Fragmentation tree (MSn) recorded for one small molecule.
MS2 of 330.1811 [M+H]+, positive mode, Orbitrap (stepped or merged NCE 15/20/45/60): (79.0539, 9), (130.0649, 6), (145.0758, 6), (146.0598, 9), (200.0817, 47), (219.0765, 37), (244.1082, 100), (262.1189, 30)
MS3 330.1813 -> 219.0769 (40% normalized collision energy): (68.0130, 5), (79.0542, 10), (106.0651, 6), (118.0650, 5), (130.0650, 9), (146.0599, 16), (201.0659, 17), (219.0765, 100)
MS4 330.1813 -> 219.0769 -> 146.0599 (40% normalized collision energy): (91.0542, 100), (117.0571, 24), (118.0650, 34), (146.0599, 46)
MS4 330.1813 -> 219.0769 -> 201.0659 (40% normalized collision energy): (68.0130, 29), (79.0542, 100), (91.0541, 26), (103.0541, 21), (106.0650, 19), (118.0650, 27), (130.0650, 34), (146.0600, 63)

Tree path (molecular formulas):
C18H24N3O3+ -(C7H13N)-> C11H11N2O3+ -(H2O)-> C11H9N2O2+
Determine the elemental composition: C18H23N3O3. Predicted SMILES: N1(C(=O)c2cc(=O)n(-c3ccc(C)cc3)[nH]2)CCOCC1(C)CC.
